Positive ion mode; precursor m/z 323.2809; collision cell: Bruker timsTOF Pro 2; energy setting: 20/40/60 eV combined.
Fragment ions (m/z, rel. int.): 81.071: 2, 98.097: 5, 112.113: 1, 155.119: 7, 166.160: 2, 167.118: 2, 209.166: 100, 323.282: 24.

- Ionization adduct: [M+H]+
- Candidate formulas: C18H34N4O (+1.1 ppm), C15H35FN4O2 (-2.4 ppm), C11H31FN10 (+5.9 ppm)
- Molecular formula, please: C18H34N4O
- Write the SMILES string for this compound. CC(NC(=O)NC1CCCCC1N)C1CCCN(C2CCC2)C1
- Compound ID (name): rac-3-[(1R,2R)-2-aminocyclohexyl]-1-[1-(1-cyclobutylpiperidin-3-yl)ethyl]urea
